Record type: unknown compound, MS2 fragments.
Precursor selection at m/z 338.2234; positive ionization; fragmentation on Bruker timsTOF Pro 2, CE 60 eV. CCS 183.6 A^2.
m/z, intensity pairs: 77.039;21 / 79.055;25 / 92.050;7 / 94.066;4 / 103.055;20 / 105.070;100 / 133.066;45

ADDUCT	[M+H]+
FORMULA	C21H27N3O
SMILES	C(c1cccnc1)N(C)CC1CCN(C(=O)c2ccc(C)c(C)c2)C1
NAME	{[1-(3,4-dimethylbenzoyl)pyrrolidin-3-yl]methyl}(methyl)[(pyridin-3-yl)methyl]amine
